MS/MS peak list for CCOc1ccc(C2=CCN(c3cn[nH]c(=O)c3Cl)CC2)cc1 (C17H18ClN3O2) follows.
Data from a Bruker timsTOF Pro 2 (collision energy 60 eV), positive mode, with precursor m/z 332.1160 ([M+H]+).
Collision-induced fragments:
m/e|norm. int.
72.9840|5
74.9871|8
85.9795|5
87.9950|12
95.0242|5
103.0059|5
112.9902|5
123.0432|13
129.9924|7
158.0120|100
